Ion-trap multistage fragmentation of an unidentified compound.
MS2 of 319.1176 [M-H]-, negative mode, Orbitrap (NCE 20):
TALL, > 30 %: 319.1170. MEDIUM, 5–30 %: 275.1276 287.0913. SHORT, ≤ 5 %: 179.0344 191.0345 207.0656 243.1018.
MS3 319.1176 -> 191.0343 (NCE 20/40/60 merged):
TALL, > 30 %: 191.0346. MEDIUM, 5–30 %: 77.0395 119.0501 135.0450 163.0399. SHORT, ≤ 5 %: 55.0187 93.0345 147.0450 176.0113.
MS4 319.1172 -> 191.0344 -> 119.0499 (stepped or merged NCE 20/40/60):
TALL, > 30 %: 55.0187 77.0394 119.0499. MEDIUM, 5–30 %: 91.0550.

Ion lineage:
C17H19O6- -(C7H12O2)-> C10H7O4- -(C2O3)-> C8H7O-
1. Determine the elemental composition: C17H20O6
2. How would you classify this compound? Isobenzofuranones
3. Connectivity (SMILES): COc1c(C)c2c(c(O)c1CC=C(C)CCC(=O)O)C(=O)OC2
4. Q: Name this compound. mycophenolic acid
5. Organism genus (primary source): Penicillium
